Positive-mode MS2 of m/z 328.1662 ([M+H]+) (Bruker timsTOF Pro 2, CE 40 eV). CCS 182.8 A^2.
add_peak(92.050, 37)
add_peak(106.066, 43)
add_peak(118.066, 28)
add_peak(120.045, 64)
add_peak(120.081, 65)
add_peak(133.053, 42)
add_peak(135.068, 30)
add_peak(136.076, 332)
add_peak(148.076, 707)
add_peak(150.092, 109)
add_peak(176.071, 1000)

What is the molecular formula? C18H21N3O3
Which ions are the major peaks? 176.071 C10H10NO2+, 150.092 C9H12NO+, 148.076 C9H10NO+, 136.076 C8H10NO+, 120.081 C8H10N+
Molecular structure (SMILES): CN1CCOc2ccc(C(=O)NCC(CO)c3cccnc3)cc21
